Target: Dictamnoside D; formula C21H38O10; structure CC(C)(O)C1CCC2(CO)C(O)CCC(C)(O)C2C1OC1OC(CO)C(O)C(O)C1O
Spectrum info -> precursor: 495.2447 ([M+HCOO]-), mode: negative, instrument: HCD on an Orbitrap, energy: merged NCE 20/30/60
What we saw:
# +++ (above 30% of base peak)
449.2377,287.1848,179.0556,119.0347,101.0240,89.0241,71.0135,59.0135
# ++ (5-30%)
161.0454,143.0346,113.0241,99.0447,85.0291,44.9979
